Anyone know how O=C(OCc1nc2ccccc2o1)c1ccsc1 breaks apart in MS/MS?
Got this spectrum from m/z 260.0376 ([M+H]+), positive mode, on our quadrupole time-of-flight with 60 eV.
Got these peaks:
[75.0241, 5]|[77.0393, 100]|[78.0344, 7]|[82.9958, 15]|[92.0272, 8]|[102.0342, 47]|[104.0502, 92]|[110.9903, 31]|[130.0404, 9]|[132.0449, 47]
